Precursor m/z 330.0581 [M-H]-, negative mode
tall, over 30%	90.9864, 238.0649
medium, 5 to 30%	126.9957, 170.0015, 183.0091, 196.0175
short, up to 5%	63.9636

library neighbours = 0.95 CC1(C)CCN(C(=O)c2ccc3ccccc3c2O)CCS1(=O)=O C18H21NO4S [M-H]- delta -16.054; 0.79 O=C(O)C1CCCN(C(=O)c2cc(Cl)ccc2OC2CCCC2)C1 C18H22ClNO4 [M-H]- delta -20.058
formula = C14H18ClNO4S
fragments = 238.0649 C12H13ClNO2-, 196.0175 C9H7ClNO2-, 170.0015 C7H5ClNO2-, 126.9957 C6H4ClO-, 90.9864 C2H3O2S-
smiles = CC1(C)CCN(C(=O)c2cc(Cl)ccc2O)CCS1(=O)=O
instrument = Bruker timsTOF Pro 2
collision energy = 40 eV
ccs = 170.2
